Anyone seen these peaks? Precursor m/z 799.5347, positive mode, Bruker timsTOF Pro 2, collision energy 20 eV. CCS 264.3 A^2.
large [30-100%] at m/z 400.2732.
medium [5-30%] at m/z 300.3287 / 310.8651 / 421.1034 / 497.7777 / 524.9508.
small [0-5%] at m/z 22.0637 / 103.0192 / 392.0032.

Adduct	[2M+H]+
Precursor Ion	C44H67N10O4+
Formula	C22H33N5O2
Rdbe	9
Smiles	CC(C)N1C(=O)NC2CN(C(=O)NC3CCCN(Cc4ccccc4)C3)CCC21
